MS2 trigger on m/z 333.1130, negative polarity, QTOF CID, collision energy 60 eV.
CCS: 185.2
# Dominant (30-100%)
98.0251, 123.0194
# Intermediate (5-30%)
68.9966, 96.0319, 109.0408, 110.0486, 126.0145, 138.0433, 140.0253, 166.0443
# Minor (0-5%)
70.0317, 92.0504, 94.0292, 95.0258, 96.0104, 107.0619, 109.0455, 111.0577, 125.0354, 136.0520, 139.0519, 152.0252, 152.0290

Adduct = [M-H]-
Formula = C16H19ClN4O2
Smiles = Cc1noc(C)c1NC(=O)N1CCN(c2cccc(Cl)c2)CC1
Name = 4-(3-chlorophenyl)-N-(3,5-dimethyl-1,2-oxazol-4-yl)piperazine-1-carboxamide
